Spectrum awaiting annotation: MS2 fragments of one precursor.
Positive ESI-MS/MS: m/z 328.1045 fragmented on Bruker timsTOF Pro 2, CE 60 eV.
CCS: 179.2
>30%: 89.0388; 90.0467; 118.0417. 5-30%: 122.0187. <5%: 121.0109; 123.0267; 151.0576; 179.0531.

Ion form [M+H]+; neutral M computed as 328.1045 - 1.0073 = 327.0972.
56 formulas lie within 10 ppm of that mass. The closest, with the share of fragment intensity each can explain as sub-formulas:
C15H19ClFN3S 0.0 ppm, 100%
C10H16F3N5O2S -1.4 ppm, 100%
C13H15F2N5OS +2.1 ppm, 100%
C15H21NO3S2 +2.9 ppm, 100%
C11H20F2N3O2PS -3.0 ppm, 100%
Tie-break: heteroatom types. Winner C15H21NO3S2 (+2.9 ppm, RDBE 6); runner-up C15H19ClFN3S needs more element kinds.
Breaking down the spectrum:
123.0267 C7H7S+, loss of C8H15NO3S
122.0187 C7H6S+, loss of C8H16NO3S
118.0417 C8H6O+, loss of C7H16NO2S2
90.0467 C7H6+, loss of C8H16NO3S2
89.0388 C7H5+, loss of C8H17NO3S2
Fragment-to-structure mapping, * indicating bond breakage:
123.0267 *SCc1ccc(*)cc1
122.0187 *SCc1ccc(*)cc1
118.0417 *Cc1ccc(C(*)=O)cc1
90.0467 *Cc1ccc(*)cc1
Taken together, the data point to CCSCc1ccc(C(=O)N2CCCS(=O)(=O)CC2)cc1 (C15H21NO3S2).
